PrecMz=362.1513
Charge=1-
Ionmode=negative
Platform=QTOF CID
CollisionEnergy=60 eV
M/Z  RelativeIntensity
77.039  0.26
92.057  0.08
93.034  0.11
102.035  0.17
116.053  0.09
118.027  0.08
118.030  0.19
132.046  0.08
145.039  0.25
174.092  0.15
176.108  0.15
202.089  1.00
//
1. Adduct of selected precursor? [M-H]-
2. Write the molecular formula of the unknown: C21H21N3O3
3. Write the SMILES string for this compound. c12ccccc1c(=O)c(C(=O)N1CCCCC1c1cccc(O)c1)nn2C
4. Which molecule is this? 3-[2-(3-hydroxyphenyl)piperidine-1-carbonyl]-1-methyl-1,4-dihydrocinnolin-4-one
